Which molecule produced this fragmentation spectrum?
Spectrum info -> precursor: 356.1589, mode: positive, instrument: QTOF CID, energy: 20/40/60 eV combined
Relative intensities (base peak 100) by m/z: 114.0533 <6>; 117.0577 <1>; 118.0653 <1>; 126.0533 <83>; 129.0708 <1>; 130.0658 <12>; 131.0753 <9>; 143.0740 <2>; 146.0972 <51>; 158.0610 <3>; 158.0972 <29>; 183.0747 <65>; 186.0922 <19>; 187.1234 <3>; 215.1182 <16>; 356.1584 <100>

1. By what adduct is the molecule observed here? [M+H]+
2. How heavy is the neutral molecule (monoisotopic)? 355.1508
3. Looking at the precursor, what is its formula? C17H21F3N3O2+
4. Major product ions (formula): 215.1182 C13H15N2O+, 187.1234 C12H15N2+, 183.0747 C6H10F3N2O+, 126.0533 C4H7F3N+, 114.0533 C3H7F3N+
5. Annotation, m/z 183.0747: C6H10F3N2O+
6. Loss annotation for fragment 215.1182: C4H6F3NO
7. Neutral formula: C17H20F3N3O2
8. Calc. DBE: 8
9. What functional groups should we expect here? amide; lactam; tertiary amine; benzene ring; trifluoromethyl
10. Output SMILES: CN(CC(F)(F)F)C(=O)CN1CC(=O)Nc2cccc3c2C1CCC3
